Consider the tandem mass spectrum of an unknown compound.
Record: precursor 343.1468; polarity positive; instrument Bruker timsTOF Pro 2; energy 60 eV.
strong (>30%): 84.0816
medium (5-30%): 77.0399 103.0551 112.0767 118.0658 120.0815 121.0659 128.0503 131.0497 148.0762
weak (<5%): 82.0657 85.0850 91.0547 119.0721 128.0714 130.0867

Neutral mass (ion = [M+H]+): 343.1468 - 1.0073 = 342.1395 Da.
Formula: C16H20F2N2O4, +1.2 ppm, RDBE 7 (one of 64 candidates at 10 ppm).
Assigned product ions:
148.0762 C9H10NO+, loss of C7H11F2NO3
131.0497 C9H7O+, loss of C7H14F2N2O3
128.0714 C6H10NO2+, loss of C10H11F2NO2
112.0767 C6H10NO+, loss of C10H11F2NO3
91.0547 C7H7+, loss of C9H14F2N2O4; benzyl/tropylium
84.0816 C5H10N+, loss of C11H11F2NO4; tetrahydropyridinium (piperidine type)
82.0657 C5H8N+, loss of C11H13F2NO4
The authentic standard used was 1-({2-[2-(difluoromethoxy)phenyl]ethyl}carbamoyl)piperidine-3-carboxylic acid, C16H20F2N2O4, SMILES O=C(O)C1CCCN(C(=O)NCCc2ccccc2OC(F)F)C1.
